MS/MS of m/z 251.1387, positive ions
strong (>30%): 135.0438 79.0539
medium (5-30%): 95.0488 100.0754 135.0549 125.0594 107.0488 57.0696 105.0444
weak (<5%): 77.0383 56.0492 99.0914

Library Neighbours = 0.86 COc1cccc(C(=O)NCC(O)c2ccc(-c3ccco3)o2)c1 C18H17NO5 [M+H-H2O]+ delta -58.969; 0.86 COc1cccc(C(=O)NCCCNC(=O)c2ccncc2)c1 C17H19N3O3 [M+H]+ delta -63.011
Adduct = [M+H]+
Neutral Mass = 250.1317
Candidate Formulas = C13H18N2O3 (-1.3 ppm), C8H19ClN6O (+2.1 ppm), C7H19N6O2P (+2.9 ppm); 4 CHNOPSFCl formulas within 5 ppm
Formula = C13H18N2O3
Precursor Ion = C13H19N2O3+
Smiles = Cc1cc(C(=O)NCCCCC(N)=O)ccc1O
Instrument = Orbitrap ID-X
Collision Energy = NCE 60
